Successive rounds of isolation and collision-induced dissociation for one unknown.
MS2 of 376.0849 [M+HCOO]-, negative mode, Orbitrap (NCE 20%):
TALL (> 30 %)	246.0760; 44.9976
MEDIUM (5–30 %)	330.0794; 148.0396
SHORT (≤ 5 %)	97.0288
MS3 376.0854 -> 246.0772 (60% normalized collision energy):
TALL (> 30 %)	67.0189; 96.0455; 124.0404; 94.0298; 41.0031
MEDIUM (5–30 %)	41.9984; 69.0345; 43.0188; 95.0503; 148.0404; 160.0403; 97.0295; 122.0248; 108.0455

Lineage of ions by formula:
C18H18NO6S- -(C5H6O2S)-> C13H12NO4-
{"formula": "C17H17NO4S", "smiles": "Cc1cc(C(=O)NCC(O)(c2ccoc2)c2cccs2)c(C)o1"}
